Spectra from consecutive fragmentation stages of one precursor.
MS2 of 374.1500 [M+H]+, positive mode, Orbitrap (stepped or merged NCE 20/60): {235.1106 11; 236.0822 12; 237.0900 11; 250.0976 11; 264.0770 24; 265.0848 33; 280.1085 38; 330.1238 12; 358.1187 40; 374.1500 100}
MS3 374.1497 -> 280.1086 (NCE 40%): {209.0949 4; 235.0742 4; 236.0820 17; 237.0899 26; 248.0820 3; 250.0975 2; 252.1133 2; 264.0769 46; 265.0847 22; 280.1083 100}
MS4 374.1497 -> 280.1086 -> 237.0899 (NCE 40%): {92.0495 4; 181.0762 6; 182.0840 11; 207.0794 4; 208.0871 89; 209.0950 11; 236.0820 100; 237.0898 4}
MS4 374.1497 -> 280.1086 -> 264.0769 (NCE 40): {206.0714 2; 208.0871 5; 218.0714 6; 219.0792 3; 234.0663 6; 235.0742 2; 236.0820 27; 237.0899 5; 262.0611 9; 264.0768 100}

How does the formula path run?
C22H20N3O3+ -(C6H6O)-> C16H14N3O2+ -(CH4)-> C15H10N3O2+
Top-ranked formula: C22H19N3O3
What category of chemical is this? Benzenoids > Benzene and substituted derivatives > Diphenylethers
Identify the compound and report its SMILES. COc1cc2ncnc(Nc3ccc(Oc4ccccc4)cc3)c2cc1OC
